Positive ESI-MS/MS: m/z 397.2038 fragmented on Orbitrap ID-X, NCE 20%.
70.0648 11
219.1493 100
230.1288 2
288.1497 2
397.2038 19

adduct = [M+H]+
neutral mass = 396.1962
candidate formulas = C24H29ClN2O (-0.8 ppm), C22H25FN4O2 (+0.9 ppm), C18H30F2O7 (+1.4 ppm); 42 CHNOPSFCl formulas within 5 ppm
formula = C22H25FN4O2
fragments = 219.1493 C13H19N2O+; 70.0648 C4H8N+
smiles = Cc1nc2cc(F)ccc2c(=O)n1CC1CCN(Cc2cc(C3CC3)on2)CC1
